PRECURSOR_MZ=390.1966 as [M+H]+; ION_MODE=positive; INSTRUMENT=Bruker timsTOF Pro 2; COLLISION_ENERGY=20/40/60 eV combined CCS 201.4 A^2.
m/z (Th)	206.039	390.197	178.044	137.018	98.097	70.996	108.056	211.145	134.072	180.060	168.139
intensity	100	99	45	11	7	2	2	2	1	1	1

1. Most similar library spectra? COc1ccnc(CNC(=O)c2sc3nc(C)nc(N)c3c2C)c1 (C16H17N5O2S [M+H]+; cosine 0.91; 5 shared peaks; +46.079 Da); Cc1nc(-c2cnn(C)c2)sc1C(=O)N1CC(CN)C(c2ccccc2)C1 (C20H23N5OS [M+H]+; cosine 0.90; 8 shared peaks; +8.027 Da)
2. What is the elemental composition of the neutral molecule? C19H27N5O2S
3. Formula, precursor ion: C19H28N5O2S+
4. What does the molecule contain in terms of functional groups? amide, tertiary amine, piperidine, pyrazole, thiazole
5. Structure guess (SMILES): Cc1nc(-c2cnn(C)c2)sc1C(=O)NC1CCN(CC2CCOC2)CC1
